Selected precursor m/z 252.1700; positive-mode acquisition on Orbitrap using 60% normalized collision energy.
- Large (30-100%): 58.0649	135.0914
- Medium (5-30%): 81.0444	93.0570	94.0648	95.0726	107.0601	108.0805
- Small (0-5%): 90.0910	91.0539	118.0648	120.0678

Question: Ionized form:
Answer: [M+H]+
Question: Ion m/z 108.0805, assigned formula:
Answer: C7H10N+
Question: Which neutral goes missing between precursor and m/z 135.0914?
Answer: C5H11NO2
Question: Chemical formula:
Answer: C13H21N3O2
Question: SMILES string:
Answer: C1C(C)Cc2cn[nH]c2C1C(=O)N(C)CCOC
